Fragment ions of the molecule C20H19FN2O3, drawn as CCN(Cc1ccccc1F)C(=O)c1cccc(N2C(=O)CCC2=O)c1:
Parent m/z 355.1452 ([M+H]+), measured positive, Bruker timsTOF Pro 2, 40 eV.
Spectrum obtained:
(83.029, 4), (109.045, 100) C7H6F+, (132.045, 2) C8H6NO+, (174.055, 3) C10H8NO2+, (201.066, 9) C11H9N2O2+, (202.050, 13) C11H8NO3+
CCS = 182.9
